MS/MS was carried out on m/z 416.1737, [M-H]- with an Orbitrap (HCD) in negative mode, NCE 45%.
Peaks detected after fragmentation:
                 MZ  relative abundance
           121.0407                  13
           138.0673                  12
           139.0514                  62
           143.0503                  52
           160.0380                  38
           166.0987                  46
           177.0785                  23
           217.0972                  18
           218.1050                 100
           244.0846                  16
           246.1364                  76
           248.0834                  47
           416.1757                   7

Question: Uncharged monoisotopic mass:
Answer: 417.1801
Question: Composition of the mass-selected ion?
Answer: C23H22N5O3-
Question: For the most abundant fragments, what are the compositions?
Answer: 248.0834 C15H10N3O-, 244.0846 C11H10N5O2-, 218.1050 C10H12N5O-, 177.0785 C8H9N4O-, 143.0503 C10H7O-
Question: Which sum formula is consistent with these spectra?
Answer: C23H23N5O3
Question: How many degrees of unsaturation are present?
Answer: 15
Question: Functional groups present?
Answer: amide; benzene ring; pyrazole; pyrimidine
Question: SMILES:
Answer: CCOc1ccc2ccccc2c1C(=O)Nc1cc(C)nn1-c1nc(=O)cc(CC)[nH]1
